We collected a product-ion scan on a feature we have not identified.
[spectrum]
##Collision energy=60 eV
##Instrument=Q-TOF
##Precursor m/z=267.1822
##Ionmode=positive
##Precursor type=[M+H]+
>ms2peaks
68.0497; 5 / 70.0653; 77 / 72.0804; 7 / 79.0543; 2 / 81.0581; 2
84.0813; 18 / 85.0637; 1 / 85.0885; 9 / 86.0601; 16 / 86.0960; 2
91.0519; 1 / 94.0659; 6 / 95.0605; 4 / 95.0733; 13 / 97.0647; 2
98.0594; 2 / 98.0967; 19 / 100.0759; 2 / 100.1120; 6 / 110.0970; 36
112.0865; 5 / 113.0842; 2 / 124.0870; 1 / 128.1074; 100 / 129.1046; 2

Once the [M+H]+ adduct is accounted for, M = 267.1822 - 1.0073 = 266.1749 Da.
Candidate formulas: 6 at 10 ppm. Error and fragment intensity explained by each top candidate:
C10H23FN4O3 -1.9 ppm, 82%
C13H22N4O2 +2.4 ppm, 100%
C11H27N2O3P -3.8 ppm, 82%
C8H23ClN8 +5.6 ppm, 76%
Taking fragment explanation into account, C13H22N4O2 ranks highest (+2.4 ppm; RDBE 5).
Observed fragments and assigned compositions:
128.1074 C7H14NO+, loss of C6H9N3O
110.0970 C7H12N+, loss of C6H11N3O2
98.0967 C6H12N+, loss of C7H11N3O2
95.0733 C6H9N+, loss of C7H14N3O2
86.0601 C4H8NO+, loss of C9H15N3O
85.0885 C5H11N+, loss of C8H12N3O2
84.0813 C5H10N+, loss of C8H13N3O2
72.0804 C4H10N+, loss of C9H13N3O2
70.0653 C4H8N+, loss of C9H15N3O2
Structural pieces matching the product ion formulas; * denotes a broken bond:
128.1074 *CN1CC(C)OCC1C
Candidate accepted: Cc1cc(NC(=O)CN2CC(C)OCC2C)n(C)n1, C13H22N4O2.
